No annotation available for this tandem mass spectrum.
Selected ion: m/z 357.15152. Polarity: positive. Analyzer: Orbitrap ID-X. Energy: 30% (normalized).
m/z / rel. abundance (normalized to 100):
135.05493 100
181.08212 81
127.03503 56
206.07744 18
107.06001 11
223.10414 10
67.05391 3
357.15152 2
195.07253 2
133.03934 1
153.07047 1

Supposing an [M+H]+ ion, M works out to 357.15152 - 1.0073 = 356.1442 Da.
Formula: C19H18F2N4O, -1.8 ppm, RDBE 12 (one of 36 candidates at 5 ppm).
Interpretation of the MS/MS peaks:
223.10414 C12H13F2N2+, loss of C7H6N2O
181.08212 C11H11F2+, loss of C8H8N4O
135.05493 C7H7N2O+, loss of C12H12F2N2
127.03503 C7H5F2+, loss of C12H14N4O
107.06001 C6H7N2+, loss of C13H12F2N2O
67.05391 C5H7+, loss of C14H12F2N4O
Each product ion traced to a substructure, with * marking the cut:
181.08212 *C1(c2ccc(F)cc2F)CCCC1
135.05493 *c1nc(C2(*)CCCC2)no1
107.06001 *CCc1cnccn1
67.05391 *C1(*)CCCC1
Identified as Fc1ccc(C2(c3noc(CCc4cnccn4)n3)CCCC2)c(F)c1 (molecular formula C19H18F2N4O).
